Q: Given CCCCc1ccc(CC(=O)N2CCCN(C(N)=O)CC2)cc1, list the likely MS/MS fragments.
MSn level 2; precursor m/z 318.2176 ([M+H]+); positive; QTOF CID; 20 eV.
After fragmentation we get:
99.0926 3 C5H11N2+
101.1081 80 C5H13N2+
127.0871 100 C6H11N2O+
144.1137 20 C6H14N3O+
147.1174 17 C11H15+
232.1707 3 C15H22NO+
275.2127 44 C17H27N2O+
301.1917 45 C18H25N2O2+
318.2187 36 C18H28N3O2+
